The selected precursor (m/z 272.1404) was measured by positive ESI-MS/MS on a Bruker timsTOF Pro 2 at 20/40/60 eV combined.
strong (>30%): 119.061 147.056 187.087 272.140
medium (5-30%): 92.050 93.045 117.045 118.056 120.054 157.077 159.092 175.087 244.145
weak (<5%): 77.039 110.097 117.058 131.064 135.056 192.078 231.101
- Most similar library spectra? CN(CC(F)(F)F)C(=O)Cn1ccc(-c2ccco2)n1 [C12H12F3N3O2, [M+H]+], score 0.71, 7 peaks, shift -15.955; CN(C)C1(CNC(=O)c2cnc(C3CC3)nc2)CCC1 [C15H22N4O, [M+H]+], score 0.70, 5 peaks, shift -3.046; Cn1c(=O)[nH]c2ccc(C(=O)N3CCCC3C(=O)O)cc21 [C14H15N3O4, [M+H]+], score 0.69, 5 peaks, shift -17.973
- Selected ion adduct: [M+H]+
- Calculate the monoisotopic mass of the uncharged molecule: 271.1321
- Deduce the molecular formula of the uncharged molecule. C15H17N3O2
- Losses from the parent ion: CO (carbon monoxide) to 244.145
- Top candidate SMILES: C=CCN(CC=C)C(=O)Cn1ccc(-c2ccco2)n1
